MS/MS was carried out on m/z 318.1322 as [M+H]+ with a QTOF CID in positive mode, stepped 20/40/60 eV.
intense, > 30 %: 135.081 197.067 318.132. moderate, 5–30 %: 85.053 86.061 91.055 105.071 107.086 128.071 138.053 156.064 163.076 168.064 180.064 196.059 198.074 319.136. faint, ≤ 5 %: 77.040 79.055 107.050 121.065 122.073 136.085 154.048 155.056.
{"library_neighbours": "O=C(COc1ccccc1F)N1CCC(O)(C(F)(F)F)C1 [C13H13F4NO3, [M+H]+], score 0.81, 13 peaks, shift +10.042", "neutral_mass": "317.1239", "candidate_formulas": "C15H18F3NO3 (+3.3 ppm), C13H23N3O2S2 (+5.5 ppm), C8H21F2N7S2 (-5.9 ppm), C10H19N7O3S (-6.6 ppm), C10H17ClFN9 (-9.5 ppm); 45 CHNOPSFCl formulas within 10 ppm", "formula": "C15H18F3NO3", "fragments": "197.067 C7H10F3NO2+; 168.064 C6H9F3NO+; 128.071 C6H10NO2+", "rdbe": "6", "groups": "amide, alcohol, benzene ring, pyrrolidine, trifluoromethyl", "smiles": "Cc1cccc(C)c1OCC(=O)N1CCC(O)(C(F)(F)F)C1"}
